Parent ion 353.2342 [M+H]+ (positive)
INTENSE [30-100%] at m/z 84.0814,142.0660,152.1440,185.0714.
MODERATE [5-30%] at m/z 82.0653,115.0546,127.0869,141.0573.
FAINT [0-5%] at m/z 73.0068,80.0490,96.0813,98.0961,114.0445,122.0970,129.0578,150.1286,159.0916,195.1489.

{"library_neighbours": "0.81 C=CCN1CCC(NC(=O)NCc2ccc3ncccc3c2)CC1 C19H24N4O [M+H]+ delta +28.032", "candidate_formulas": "C18H29FN4O2 (-1.5 ppm), C21H28N4O (+1.7 ppm), C11H26F2N10O (+2.9 ppm), C11H29FN10S (-3.5 ppm), C20H32O5 (+5.5 ppm); 27 CHNOPSFCl formulas within 10 ppm", "formula": "C21H28N4O", "fragments": "152.1440 C10H18N+, 142.0660 C10H8N+, 84.0814 C5H10N+", "smiles": "O=C(NCc1ccc2ncccc2c1)NC1CCN(C2CCCC2)CC1", "instrument": "Bruker timsTOF Pro 2", "collision_energy": "60 eV", "ccs": "187.8"}
